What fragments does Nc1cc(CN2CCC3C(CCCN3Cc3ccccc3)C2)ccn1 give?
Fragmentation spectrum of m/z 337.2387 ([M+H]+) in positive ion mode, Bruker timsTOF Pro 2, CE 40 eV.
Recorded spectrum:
(91.055 : 100) (C7H7+)
(107.061 : 9) (C6H7N2+)
(150.104 : 15) (C8H12N3+)
(160.113 : 12) (C11H14N+)
(176.119 : 9) (C10H14N3+)
(200.143 : 21) (C14H18N+)
(204.150 : 18) (C12H18N3+)
(230.167 : 12) (C14H20N3+)
CCS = 190.2
